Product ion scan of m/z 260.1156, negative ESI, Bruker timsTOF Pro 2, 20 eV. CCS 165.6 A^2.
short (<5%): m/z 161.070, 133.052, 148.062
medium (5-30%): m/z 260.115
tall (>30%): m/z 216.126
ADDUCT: [M-H]-
FORMULA: C12H15N5O2
FRAGMENTS: 216.126 C11H14N5-
SMILES: Cc1nc2ccc(N3CCCC(C(=O)O)C3)nn2n1
